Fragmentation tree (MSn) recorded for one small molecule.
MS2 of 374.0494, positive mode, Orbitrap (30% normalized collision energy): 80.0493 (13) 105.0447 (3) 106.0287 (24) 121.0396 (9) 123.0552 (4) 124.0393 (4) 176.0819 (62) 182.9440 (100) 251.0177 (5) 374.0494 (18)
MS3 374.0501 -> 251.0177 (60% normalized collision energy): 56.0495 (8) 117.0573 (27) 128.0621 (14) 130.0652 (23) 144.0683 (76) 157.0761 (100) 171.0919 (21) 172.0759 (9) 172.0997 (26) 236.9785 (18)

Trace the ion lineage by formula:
C17H17BrN3O2+ -(C6H5NO2)-> C11H12BrN2+
{"adduct": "[M+H]+", "formula": "C17H16BrN3O2", "smiles": "CCC1=NN(C(=O)c2ccncc2)C(O)(c2ccc(Br)cc2)C1"}
